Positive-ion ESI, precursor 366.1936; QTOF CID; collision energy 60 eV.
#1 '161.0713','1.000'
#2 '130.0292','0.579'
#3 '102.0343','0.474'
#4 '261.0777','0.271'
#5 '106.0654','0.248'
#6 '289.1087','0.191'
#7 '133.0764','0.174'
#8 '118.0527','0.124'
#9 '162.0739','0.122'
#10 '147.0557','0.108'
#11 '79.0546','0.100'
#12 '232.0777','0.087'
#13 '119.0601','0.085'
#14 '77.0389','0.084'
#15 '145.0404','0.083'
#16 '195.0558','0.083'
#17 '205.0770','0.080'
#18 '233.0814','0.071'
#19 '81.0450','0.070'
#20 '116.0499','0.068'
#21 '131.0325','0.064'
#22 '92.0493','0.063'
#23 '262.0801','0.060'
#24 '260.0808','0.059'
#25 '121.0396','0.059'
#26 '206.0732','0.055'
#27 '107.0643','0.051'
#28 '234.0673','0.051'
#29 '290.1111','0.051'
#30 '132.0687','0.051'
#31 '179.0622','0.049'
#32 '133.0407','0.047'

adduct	[M+H]+
formula	C20H23N5O2
fragments	261.0777 C15H9N4O+; 161.0713 C9H9N2O+; 130.0292 C8H4NO+; 106.0654 C7H8N+; 102.0343 C7H4N+
groups	amide, nitrile, benzene ring, pyrazole
smiles	CC(C)NC(=O)c1cnn2c1CC(CNC(=O)c1ccc(C#N)cc1)CC2
